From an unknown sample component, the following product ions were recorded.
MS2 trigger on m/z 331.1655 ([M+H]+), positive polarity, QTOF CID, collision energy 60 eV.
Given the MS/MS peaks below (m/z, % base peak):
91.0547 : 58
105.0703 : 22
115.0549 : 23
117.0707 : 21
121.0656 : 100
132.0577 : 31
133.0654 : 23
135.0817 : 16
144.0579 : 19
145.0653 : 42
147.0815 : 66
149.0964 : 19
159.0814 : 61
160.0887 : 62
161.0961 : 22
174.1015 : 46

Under [M+H]+, neutral M equals 331.1655 - 1.0073 = 330.1582 Da.
My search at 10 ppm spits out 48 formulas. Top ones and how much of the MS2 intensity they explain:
C18H22N2O4 +0.8 ppm, 100%
C12H23N6O3P +3.9 ppm, 100%
C11H19FN8O3 +5.5 ppm, 100%
Parsimony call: C18H22N2O4 (+0.8 ppm, RDBE 9) beats C12H23N6O3P, which covers the fragments equally but needs more heteroatom kinds.
Proposed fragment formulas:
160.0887 C11H12O+, loss of C7H11N2O3
159.0814 C11H11O+, loss of C7H12N2O3
147.0815 C10H11O+, loss of C8H12N2O3
145.0653 C10H9O+, loss of C8H14N2O3
133.0654 C9H9O+, loss of C9H14N2O3
132.0577 C9H8O+, loss of C9H15N2O3
121.0656 C8H9O+, loss of C10H14N2O3
115.0549 C9H7+, loss of C9H16N2O4
91.0547 C7H7+, loss of C11H16N2O4; benzyl/tropylium
Bond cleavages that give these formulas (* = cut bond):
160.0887 *C(c1cccc(OC)c1)C(*)(C)C
159.0814 *C(c1cccc(OC)c1)C(*)(C)C
147.0815 *CCC(*)c1cccc(OC)c1
145.0653 *CCC(*)c1cccc(OC)c1
Identified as COc1cccc(C2CCN(Cc3nc(C(=O)O)co3)C2(C)C)c1 (molecular formula C18H22N2O4).
